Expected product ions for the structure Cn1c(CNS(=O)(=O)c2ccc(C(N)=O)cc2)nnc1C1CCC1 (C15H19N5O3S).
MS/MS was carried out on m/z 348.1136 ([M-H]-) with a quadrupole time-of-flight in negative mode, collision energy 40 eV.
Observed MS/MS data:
120.0438 8 C7H6NO-
136.0402 16
147.0567 27
184.0074 18 C7H6NO3S-
211.0192 47 C8H7N2O3S-
277.0767 8 C12H13N4O2S-
320.0817 100 C13H14N5O3S-
348.1138 9 C15H18N5O3S-
Ion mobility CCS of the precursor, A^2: 181.4
